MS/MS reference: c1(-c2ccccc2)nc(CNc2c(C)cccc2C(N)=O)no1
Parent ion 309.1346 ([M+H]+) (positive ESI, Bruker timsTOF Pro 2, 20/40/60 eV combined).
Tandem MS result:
mz[77.0393]=259 <C6H5+>;mz[91.0547]=388 <C7H7+>;mz[105.0339]=1000 <C7H5O+>;mz[116.0500]=29 <C8H6N+>;mz[117.0577]=51 <C8H7N+>;mz[118.0657]=122 <C8H8N+>;mz[119.0496]=79 <C8H7O+>;mz[146.0607]=708 <C9H8NO+>;mz[161.0714]=34 <C9H9N2O+>;mz[163.0871]=49 <C9H11N2O+>;
mz[264.1137]=95 <C16H14N3O+>;mz[292.1085]=730 <C17H14N3O2+>
CCS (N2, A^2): 173.1
